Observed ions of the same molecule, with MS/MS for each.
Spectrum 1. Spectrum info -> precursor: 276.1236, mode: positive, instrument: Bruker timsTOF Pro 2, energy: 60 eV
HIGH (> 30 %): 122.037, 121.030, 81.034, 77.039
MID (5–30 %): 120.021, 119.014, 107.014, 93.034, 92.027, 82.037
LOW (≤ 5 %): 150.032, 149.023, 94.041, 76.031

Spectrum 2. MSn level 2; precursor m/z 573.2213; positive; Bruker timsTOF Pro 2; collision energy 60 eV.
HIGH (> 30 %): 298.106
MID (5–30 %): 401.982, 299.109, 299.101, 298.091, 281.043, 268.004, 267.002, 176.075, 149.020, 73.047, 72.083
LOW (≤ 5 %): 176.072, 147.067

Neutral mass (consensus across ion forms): 275.1163 from 276.1236 as [M+H]+; 275.1160 from 573.2213 as [2M+Na]+
{"formula": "C15H17NO4", "fragments": "from the [2M+Na]+ precursor, 298.106 C15H17NNaO4+, 176.072 C10H10NO2+", "smiles": "COc1cccc(C(=O)N(C)Cc2ccco2)c1OC"}
